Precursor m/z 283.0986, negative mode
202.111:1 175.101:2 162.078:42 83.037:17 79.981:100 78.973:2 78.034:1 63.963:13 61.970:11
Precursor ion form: [M-H]-. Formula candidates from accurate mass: C10H16N6O2S (+1.2 ppm), C7H17FN6O3S (-2.9 ppm), C15H21FS2 (-3.5 ppm), C12H16F4O3 (+8.2 ppm), C12H25ClOS2 (+8.2 ppm); 34 CHNOPSFCl formulas within 10 ppm. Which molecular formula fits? C10H16N6O2S. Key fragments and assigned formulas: 162.078 C7H8N5-, 79.981 H2NO2S-, 63.963 O2S-, 61.970 NOS-. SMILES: CCc1cc(NCC(C)S(N)(=O)=O)n2ncnc2n1. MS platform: Bruker timsTOF Pro 2. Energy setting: 40 eV. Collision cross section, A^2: 164.8.
